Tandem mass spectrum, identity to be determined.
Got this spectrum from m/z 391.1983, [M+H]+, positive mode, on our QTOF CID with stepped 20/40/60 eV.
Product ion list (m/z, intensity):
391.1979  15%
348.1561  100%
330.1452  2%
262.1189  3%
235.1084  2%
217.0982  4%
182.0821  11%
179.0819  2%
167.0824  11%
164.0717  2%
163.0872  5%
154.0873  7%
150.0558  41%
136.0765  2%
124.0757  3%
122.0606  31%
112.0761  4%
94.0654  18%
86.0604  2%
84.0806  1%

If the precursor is [M+H]+, then M = 391.1983 - 1.0073 = 390.1910 Da.
For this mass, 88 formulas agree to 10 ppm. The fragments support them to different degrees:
C12H26N10O3S 0.0 ppm, 100%
C16H27FN4O6 -1.1 ppm, 99%
C19H26N4O5 +1.8 ppm, 100%
C17H31N2O6P -2.4 ppm, 99%
C13H27N8O4P +4.4 ppm, 99%
Rather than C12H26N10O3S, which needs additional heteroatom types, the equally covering C19H26N4O5 is selected (+1.8 ppm, RDBE 9).
Here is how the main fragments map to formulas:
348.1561 C17H22N3O5+, loss of C2H5N
182.0821 C9H12NO3+, loss of C10H15N3O2
167.0824 C8H11N2O2+, loss of C11H16N2O3
163.0872 C9H11N2O+, loss of C10H16N2O4
154.0873 C8H12NO2+, loss of C11H15N3O3
150.0558 C8H8NO2+, loss of C11H19N3O3
122.0606 C7H8NO+, loss of C12H19N3O4
112.0761 C6H10NO+, loss of C13H17N3O4
94.0654 C6H8N+, loss of C13H19N3O5
Bond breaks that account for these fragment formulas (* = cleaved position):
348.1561 *C(=O)CCC(*)C(=O)N1CC(O)(CNC(=O)c2oc(C3CC3)nc2C)C1
167.0824 *NC(=O)c1oc(C2CC2)nc1C
150.0558 *C(=O)c1oc(C2CC2)nc1C
122.0606 *c1oc(C2CC2)nc1C
Record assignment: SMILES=Cc1nc(C2CC2)oc1C(=O)NCC1(O)CN(C(=O)C2CCC(=O)N(C)C2)C1; formula=C19H26N4O5
